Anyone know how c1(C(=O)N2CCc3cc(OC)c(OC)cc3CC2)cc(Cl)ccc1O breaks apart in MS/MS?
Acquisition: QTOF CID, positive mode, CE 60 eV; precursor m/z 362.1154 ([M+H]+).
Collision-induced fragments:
72.984:16 91.055:14[C7H7+] 99.000:78[C5H4Cl+] 117.070:11[C9H9+] 121.065:11[C8H9O+] 126.995:59[C6H4ClO+] 145.065:11[C10H9O+] 149.060:19[C9H9O2+] 154.990:100[C7H4ClO2+] 160.086:11 164.083:64 179.107:26[C11H15O2+]
